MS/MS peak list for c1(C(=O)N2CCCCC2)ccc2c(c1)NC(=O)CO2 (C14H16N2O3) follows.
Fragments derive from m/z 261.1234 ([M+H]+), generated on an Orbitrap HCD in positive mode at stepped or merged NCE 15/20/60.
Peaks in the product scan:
strong (> 30 %)	261.1232
medium (5–30 %)	176.0339 / 166.0493 / 148.0386 / 124.0387 / 112.0754 / 92.0489 / 69.0694
weak (≤ 5 %)	106.0282 / 105.0329 / 65.0382 / 41.0384
